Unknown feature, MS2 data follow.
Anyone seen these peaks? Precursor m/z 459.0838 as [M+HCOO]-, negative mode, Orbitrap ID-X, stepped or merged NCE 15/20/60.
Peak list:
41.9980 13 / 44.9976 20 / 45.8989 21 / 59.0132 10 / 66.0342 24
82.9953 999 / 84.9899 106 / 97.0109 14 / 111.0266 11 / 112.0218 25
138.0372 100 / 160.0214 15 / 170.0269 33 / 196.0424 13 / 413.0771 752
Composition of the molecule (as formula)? C18H17F3N2O4S
Which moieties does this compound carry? amide, lactam, benzene ring, morpholine, thiophene, trifluoromethyl
Structure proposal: O=C(NCc1ccc(OC(F)(F)F)cc1)C1COCC(=O)N1Cc1cccs1
